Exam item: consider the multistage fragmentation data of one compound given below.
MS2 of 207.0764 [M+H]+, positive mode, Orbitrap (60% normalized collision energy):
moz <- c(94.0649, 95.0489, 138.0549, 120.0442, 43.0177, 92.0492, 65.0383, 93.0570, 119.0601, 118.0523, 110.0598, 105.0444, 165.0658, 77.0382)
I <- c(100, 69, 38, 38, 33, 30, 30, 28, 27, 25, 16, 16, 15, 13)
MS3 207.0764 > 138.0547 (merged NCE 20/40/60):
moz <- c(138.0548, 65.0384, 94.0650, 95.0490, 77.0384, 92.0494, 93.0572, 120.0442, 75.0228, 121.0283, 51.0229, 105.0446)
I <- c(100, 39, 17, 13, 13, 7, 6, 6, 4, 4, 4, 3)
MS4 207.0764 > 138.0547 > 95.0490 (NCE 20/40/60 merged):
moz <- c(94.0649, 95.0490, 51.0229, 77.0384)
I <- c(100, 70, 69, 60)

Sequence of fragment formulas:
C10H11N2O3+ -(C3H3NO)-> C7H8NO2+ -(CHNO)-> C6H7O+
{"formula": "C10H10N2O3", "smiles": "O=C1CCNc2ccc(C(=O)O)cc2N1"}
